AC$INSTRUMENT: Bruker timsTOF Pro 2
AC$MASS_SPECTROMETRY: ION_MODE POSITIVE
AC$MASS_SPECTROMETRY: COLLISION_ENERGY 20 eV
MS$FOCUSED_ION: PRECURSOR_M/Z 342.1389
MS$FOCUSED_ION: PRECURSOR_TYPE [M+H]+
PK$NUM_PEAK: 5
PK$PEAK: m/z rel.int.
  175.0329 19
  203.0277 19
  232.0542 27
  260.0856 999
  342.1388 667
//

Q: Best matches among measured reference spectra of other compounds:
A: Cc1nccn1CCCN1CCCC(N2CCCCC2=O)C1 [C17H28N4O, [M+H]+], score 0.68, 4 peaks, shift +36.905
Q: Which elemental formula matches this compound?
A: C17H19N5OS
Q: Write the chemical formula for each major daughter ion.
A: 260.0856 C13H14N3OS+
Q: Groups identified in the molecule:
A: amide; pyridine; imidazole; thiazole
Q: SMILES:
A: Cc1nccn1CCCNC(=O)Cc1csc(-c2ccccn2)n1
Q: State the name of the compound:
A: N-[3-(2-methyl-1H-imidazol-1-yl)propyl]-2-[2-(pyridin-2-yl)-1,3-thiazol-4-yl]acetamide
